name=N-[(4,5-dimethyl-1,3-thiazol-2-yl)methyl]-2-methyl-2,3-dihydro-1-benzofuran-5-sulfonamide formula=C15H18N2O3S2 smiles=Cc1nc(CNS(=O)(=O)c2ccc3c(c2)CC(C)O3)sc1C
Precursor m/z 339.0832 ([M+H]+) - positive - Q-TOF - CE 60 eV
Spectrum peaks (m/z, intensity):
ms2 = [(70.9957, 20), (77.0394, 21, "C6H5+"), (79.0548, 20, "C6H7+"), (85.0113, 16), (86.0193, 85), (93.0705, 2, "C7H9+"), (99.0267, 6), (103.0549, 20, "C8H7+"), (105.0706, 10, "C8H9+"), (107.0498, 2, "C7H7O+"), (114.0380, 3, "C5H8NS+"), (115.0551, 3, "C9H7+"), (121.0655, 4, "C8H9O+"), (126.0379, 100, "C6H8NS+"), (133.0655, 23, "C9H9O+"), (149.0604, 10)]
Ion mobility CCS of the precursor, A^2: 180.4
